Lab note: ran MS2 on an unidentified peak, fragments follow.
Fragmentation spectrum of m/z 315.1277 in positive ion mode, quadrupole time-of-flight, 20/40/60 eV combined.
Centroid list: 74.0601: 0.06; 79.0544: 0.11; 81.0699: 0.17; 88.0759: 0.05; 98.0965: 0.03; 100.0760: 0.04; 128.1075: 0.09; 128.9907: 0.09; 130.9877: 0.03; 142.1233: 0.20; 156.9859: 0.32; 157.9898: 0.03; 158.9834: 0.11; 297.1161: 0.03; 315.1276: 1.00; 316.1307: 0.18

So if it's [M+H]+, the molecule itself is 315.1277 - 1.0073 = 314.1204 Da.
10 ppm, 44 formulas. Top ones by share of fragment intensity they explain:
C10H17F3N4O4 +0.7 ppm, 77%
C16H18N4OS +0.9 ppm, 71%
C15H20ClFN2O2 +2.2 ppm, 77%
C14H20FN2O3P +2.8 ppm, 77%
Coverage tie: C15H20ClFN2O2 and C10H17F3N4O4. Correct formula C15H20ClFN2O2, mass error +2.2 ppm, RDBE 6.
Candidate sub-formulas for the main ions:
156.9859 C7H3ClFO+, loss of C8H18N2O
142.1233 C8H16NO+, loss of C7H5ClFNO
128.9907 C6H3ClF+, loss of C9H18N2O2
128.1075 C7H14NO+, loss of C8H7ClFNO
100.0760 C5H10NO+, loss of C10H11ClFNO
88.0759 C4H10NO+, loss of C11H11ClFNO
81.0699 C6H9+, loss of C9H12ClFN2O2
79.0544 C6H7+, loss of C9H14ClFN2O2
74.0601 C3H8NO+, loss of C12H13ClFNO
Substructure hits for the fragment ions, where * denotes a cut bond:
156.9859 *C(=O)c1cccc(Cl)c1F
142.1233 *CC1CCCCN1CCO
128.9907 *c1cccc(Cl)c1F
128.1075 *C1CCCCN1CCO
Identity: 3-chloro-2-fluoro-N-{[1-(2-hydroxyethyl)piperidin-2-yl]methyl}benzamide, C15H20ClFN2O2, structure O=C(NCC1CCCCN1CCO)c1cccc(Cl)c1F.
